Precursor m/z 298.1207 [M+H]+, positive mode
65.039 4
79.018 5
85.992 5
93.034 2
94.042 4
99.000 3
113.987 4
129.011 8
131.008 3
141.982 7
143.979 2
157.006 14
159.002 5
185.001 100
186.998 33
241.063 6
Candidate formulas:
C15H20ClNO3 (+0.8 ppm), C8H17ClFN7O2 (+6.0 ppm), C13H17ClFN5 (-7.5 ppm), C8H16F5N3O3 (+7.5 ppm), C12H19F3NO2P (+9.7 ppm); 32 CHNOPSFCl formulas within 10 ppm
MolecularFormula:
C15H20ClNO3
Formula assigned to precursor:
C15H21ClNO3+
Key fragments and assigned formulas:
241.063 C12H14ClO3+, 185.001 C8H6ClO3+, 157.006 C7H6ClO2+, 129.011 C6H6ClO+
Report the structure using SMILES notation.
COc1cc(C(=O)NC2CC2)cc(Cl)c1OCC(C)C
MS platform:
Bruker timsTOF Pro 2
Collision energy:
20/40/60 eV combined
CCS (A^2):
175.1
